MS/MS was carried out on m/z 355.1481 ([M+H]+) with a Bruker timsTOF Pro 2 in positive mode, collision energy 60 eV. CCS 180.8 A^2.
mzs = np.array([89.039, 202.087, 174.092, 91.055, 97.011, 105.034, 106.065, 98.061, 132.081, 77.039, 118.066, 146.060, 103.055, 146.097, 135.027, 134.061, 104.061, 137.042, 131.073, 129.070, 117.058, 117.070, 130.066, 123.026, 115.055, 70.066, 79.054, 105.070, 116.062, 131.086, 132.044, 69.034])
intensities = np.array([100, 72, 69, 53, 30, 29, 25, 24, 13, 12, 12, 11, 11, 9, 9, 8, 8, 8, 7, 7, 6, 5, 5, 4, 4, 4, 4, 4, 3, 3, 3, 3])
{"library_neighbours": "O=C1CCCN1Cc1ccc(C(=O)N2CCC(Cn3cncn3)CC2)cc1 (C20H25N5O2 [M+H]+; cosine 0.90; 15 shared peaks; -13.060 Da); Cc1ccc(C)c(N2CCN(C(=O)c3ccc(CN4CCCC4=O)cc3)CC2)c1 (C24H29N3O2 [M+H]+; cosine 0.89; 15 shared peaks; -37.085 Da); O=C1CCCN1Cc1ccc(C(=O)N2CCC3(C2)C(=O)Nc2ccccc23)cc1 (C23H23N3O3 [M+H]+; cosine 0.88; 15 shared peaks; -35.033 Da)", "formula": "C20H22N2O2S", "fragments": "202.087 C12H12NO2+, 174.092 C11H12NO+, 89.039 C7H5+", "rdbe": "11", "smiles": "O=C1CCCN1Cc1ccc(C(=O)N2CCCC2c2cccs2)cc1", "name": "1-({4-[2-(thiophen-2-yl)pyrrolidine-1-carbonyl]phenyl}methyl)pyrrolidin-2-one"}
